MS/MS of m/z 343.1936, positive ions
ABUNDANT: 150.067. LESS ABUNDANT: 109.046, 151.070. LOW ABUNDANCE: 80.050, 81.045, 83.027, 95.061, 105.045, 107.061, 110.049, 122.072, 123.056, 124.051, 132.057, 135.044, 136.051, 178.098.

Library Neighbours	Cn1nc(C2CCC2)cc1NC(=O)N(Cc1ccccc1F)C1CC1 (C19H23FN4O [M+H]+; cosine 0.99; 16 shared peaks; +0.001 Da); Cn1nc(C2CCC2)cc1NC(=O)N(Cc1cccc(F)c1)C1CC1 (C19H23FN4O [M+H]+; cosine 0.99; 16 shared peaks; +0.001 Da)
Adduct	[M+H]+
Candidate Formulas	C19H23FN4O (+2.1 ppm), C12H31N4O3PS (+2.6 ppm), C17H33Cl2FO (-8.6 ppm), C13H28ClFN4O3 (+8.6 ppm), C18H31ClN2S (-9.7 ppm); 42 CHNOPSFCl formulas within 10 ppm
Formula	C19H23FN4O
Fragments	178.098 C9H12N3O+; 150.067 C7H8N3O+; 109.046 C7H6F+
Smiles	Cn1nc(C2CCC2)cc1NC(=O)N(Cc1ccc(F)cc1)C1CC1
Instrument	Bruker timsTOF Pro 2
Collision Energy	60 eV
Ccs	189.6
